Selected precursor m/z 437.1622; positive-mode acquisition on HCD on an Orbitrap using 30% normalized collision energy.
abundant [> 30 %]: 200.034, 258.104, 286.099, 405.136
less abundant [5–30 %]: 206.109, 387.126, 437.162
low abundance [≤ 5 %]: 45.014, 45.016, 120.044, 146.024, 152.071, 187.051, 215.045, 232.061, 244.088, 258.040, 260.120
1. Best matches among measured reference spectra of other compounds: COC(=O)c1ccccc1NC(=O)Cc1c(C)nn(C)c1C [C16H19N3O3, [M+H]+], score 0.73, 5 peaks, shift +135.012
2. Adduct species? [M+H]+
3. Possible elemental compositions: C23H21FN4O4 (+0.6 ppm), C19H26ClN6O2P (+1.3 ppm), C26H28O2S2 (+4.2 ppm), C23H24ClF3N2O (+4.6 ppm), C14H26FN8O3PS (-4.8 ppm); 113 CHNOPSFCl formulas within 5 ppm
4. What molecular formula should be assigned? C23H21FN4O4
5. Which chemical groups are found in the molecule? ester; amide; lactam; methoxy; benzene ring; pyrazole; aryl fluoride
6. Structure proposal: CCc1c(-c2ccc(F)cc2)nn2c1NC(=O)C2CC(=O)Nc1ccccc1C(=O)OC
